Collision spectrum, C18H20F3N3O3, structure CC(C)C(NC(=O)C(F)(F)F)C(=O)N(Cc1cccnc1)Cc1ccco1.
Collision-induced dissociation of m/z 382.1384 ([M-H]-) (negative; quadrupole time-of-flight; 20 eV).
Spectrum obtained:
68.997; 8 CF3-
112.002; 3 C2HF3NO-
187.089; 19
194.044; 17 C7H7F3NO2-
220.085; 10 C11H12N2O3-
230.093; 11 C12H12N3O2-
231.102; 30
232.108; 15 C12H14N3O2-
232.117; 2
269.080; 9
301.105; 7
312.136; 53 C17H18N3O3-
382.138; 100 C18H19F3N3O3-
